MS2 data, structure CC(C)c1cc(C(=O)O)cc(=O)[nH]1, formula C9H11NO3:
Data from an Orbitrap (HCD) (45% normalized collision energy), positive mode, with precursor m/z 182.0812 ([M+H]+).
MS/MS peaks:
> 30 %: 91.0541,93.0698,118.0651 [C8H8N+],166.0500 [C8H8NO3+],167.0577 [C8H9NO3+],182.0813 [C9H12NO3+]
5–30 %: 77.0385,95.0491,108.0807 [C7H10N+],116.0495 [C8H6N+],119.0491 [C8H7O+],146.0600 [C9H8NO+]
